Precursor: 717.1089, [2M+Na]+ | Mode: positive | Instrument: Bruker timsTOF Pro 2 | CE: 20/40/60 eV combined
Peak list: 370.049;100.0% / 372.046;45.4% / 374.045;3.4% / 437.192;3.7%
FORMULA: C14H18ClNO5S
